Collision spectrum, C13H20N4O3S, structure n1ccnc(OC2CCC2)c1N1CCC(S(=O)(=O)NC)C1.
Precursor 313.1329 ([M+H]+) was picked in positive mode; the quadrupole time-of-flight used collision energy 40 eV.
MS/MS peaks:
119.061 3; 135.056 5; 136.052 3; 137.072 3; 146.072 4; 147.056 8; 148.087 4; 149.059 4; 162.067 4; 164.082 100
218.130 6; 259.087 4
Collision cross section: 170.1
